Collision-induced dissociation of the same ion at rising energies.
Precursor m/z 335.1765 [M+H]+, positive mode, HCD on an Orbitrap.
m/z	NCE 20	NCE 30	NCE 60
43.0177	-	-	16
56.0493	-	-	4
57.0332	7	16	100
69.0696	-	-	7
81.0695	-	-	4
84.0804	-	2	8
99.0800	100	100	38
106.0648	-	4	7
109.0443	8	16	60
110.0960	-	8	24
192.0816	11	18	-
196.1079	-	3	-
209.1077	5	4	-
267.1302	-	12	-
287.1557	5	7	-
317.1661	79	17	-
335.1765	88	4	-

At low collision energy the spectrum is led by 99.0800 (C6H11O+); at high energy, 57.0332 (C3H5O+) takes over.
{"fragments": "317.1661 C18H22FN2O2+; 192.0816 C11H11FNO+; 110.0960 C7H12N+; 109.0443 C7H6F+; 99.0800 C6H11O+; 57.0332 C3H5O+; 43.0177 C2H3O+", "formula": "C18H23FN2O3", "smiles": "CC1(C(=O)NC2CCN(Cc3ccc(F)cc3)C2=O)CCCOC1"}
